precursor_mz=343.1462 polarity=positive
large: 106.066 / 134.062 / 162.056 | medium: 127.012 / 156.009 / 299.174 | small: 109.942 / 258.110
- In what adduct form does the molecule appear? [M+H]+
- Neutral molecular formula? C19H19FN2O3
- Annotation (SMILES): CNC(=O)c1cccc(C(=O)N2CC(O)CC2c2ccc(F)cc2)c1
- MS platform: Bruker timsTOF Pro 2
- Collision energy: 40 eV
